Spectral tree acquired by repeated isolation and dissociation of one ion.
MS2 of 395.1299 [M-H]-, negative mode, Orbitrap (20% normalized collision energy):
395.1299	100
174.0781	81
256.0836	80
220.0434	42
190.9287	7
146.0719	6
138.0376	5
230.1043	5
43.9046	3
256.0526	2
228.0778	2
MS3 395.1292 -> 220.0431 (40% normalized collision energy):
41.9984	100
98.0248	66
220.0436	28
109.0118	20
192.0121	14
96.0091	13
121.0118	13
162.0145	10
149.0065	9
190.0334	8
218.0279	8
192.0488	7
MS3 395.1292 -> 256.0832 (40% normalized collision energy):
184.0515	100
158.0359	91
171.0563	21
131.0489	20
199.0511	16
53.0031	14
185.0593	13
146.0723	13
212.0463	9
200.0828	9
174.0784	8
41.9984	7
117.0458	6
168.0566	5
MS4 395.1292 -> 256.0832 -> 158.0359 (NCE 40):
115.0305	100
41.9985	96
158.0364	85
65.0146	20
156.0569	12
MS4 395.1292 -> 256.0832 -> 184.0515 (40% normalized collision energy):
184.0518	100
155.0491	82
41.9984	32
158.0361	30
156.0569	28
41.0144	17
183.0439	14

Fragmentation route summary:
C19H19N6O2S- -(C8H9N5)-> C11H10NO2S-
C19H19N6O2S- -(C7H9NS)-> C12H10N5O2-
formula: C19H20N6O2S
smiles: s1ccc2c1CCN(C(=O)CCC(=O)Nc1cccc(-c3nnnn3C)c1)C2
